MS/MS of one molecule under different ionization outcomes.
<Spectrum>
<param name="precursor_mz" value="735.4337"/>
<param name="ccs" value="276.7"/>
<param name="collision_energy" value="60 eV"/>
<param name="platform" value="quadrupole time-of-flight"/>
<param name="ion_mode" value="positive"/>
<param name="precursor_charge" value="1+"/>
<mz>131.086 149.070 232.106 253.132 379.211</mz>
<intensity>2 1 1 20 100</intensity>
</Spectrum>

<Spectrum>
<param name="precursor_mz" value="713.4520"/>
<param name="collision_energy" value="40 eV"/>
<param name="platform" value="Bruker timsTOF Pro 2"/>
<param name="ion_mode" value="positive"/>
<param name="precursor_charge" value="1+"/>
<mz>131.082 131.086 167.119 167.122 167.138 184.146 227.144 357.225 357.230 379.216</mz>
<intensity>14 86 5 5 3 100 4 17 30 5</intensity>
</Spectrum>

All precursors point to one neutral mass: 356.2222 from 735.4337 as [2M+Na]+; 356.2224 from 713.4520 as [2M+H]+.
Write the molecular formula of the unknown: C20H28N4O2
For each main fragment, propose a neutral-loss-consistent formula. from the [2M+H]+ precursor, 357.230 C20H29N4O2+, 184.146 C9H18N3O+, 167.119 C9H15N2O+, 131.086 C10H11+
Structure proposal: CC(C)(C)c1nc(C(C)(C)NC(=O)NC(c2ccccc2)C2CC2)no1
Identified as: 3-[2-(5-tert-butyl-1,2,4-oxadiazol-3-yl)propan-2-yl]-1-[cyclopropyl(phenyl)methyl]urea
